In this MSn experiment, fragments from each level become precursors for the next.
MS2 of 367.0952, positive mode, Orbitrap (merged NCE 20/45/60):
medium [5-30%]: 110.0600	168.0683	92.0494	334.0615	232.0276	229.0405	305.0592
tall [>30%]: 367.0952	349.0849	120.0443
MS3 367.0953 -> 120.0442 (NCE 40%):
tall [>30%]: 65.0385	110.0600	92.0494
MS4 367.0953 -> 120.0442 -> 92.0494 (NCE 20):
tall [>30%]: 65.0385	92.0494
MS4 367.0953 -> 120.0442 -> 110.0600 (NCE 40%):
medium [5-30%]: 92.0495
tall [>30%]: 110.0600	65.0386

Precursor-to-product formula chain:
C19H16ClN4O2+ -(C12H10ClN3O)-> C7H6NO+ -(CO)-> C6H6N+
Question: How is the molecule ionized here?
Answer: [M+H]+
Question: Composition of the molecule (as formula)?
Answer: C19H15ClN4O2
Question: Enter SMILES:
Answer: COc1c(Cl)cc2c([nH]c3cnccc32)c1NC(=O)c1cccnc1C
